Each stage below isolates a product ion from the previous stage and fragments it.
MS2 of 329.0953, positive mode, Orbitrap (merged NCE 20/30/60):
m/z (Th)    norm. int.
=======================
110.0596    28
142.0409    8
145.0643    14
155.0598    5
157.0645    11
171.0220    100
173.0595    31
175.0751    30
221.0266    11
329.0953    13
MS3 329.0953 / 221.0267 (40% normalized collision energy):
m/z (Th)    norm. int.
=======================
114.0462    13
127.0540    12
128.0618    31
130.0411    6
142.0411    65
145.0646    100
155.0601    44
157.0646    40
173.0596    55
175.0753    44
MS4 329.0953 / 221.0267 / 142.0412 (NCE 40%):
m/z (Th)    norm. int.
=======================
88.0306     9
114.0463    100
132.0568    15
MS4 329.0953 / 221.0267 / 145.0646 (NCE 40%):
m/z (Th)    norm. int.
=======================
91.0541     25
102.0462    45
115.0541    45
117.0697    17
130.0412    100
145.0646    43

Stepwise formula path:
C17H17N2O3S+, minus C6H8N2 gives C11H9O3S+, minus CH3O2S gives C10H6O+
C17H17N2O3S+, minus C6H8N2 gives C11H9O3S+, minus CO2S gives C10H9O+
{"adduct": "[M+H]+", "formula": "C17H16N2O3S", "name": "4-methoxy-N-[(pyridin-2-yl)methyl]naphthalene-1-sulfonamide", "smiles": "COc1ccc(S(=O)(=O)NCc2ccccn2)c2ccccc12"}
